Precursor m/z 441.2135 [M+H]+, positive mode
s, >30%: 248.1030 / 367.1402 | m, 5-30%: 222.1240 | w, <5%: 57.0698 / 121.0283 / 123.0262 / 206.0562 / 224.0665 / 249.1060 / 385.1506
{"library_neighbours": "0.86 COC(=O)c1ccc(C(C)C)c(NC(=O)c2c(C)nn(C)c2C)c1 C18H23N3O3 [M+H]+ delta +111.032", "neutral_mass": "440.2060", "formula": "C23H28N4O5", "smiles": "CCCCOC(=O)c1ccc(NC(=O)c2cc3c(=O)n(C)c(=O)n(C)c3n2CCC)cc1", "name": "butyl 4-(1,3-dimethyl-2,4-dioxo-7-propyl-2,3,4,7-tetrahydro-1H-pyrrolo(2,3-d)pyrimidine-6-carboxamido)benzoate", "instrument": "Orbitrap ID-X", "collision_energy": "30% (normalized)"}
